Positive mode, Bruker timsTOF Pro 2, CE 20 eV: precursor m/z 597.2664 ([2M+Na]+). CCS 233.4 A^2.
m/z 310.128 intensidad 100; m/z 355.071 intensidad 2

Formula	C14H17N5O2
